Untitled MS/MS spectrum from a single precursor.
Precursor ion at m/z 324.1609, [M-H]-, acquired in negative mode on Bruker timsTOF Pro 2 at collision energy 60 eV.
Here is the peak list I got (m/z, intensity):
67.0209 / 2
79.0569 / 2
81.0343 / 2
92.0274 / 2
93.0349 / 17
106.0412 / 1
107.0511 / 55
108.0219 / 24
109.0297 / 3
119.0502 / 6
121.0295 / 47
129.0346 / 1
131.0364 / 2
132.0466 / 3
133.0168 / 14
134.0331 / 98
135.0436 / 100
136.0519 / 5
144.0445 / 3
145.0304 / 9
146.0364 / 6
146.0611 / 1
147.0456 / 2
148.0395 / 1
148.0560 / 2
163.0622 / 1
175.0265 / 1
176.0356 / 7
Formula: C20H23NO3
Smiles: CCCC(C(=O)N1CCOc2ccc(O)cc2C1)c1ccccc1
